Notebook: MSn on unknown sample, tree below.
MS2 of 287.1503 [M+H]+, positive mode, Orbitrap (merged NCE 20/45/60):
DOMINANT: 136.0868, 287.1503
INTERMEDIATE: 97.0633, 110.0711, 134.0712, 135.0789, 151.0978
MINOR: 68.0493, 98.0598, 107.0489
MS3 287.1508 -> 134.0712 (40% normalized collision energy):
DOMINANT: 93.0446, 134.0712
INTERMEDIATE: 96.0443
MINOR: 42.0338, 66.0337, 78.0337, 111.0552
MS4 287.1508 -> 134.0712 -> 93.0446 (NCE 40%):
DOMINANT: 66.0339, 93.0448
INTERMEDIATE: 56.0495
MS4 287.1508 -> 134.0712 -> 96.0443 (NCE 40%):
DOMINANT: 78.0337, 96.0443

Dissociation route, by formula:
C15H19N4O2+ -(C8H11NO2)-> C7H8N3+ -(C2H3N)-> C5H5N2+
Formula	C15H18N4O2
Smiles	Cc1nc2n(n1)CC(NC(=O)COc1ccccc1)CC2
